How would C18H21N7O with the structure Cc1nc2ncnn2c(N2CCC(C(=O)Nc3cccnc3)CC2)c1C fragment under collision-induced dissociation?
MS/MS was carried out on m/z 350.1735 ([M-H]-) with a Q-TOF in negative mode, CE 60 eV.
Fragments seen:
m/z (Th),Relative,ion
82.0297,2.6,C4H4NO-
83.0362,100.0,
93.0452,16.0,C5H5N2-
105.0458,2.0,C6H5N2-
107.0366,8.0,
120.0557,7.8,
162.0793,58.5,C7H8N5-
CCS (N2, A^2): 191.5
